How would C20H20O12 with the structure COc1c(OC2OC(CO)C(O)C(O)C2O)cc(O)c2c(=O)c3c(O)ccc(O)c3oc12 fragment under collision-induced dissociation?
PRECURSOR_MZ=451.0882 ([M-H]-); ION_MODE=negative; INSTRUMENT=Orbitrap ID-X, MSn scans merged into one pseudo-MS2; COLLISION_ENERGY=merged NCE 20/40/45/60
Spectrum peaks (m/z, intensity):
[95.0139,14] "C5H3O2-"
[105.0346,7]
[107.0139,8] "C6H3O2-"
[123.0088,6] "C6H3O3-"
[133.0295,20]
[145.0295,11]
[151.0037,17] "C7H3O4-"
[173.0242,13]
[174.0321,11]
[177.0192,39]
[201.0189,15]
[202.0267,8]
[202.9982,7]
[217.0136,23]
[229.0134,10] "C12H5O5-"
[245.0080,82] "C12H5O6-"
[273.0027,100] "C13H5O7-"
[274.0106,59] "C13H6O7-"
[289.0339,8] "C14H9O7-"
[451.0860,50] "C20H19O12-"
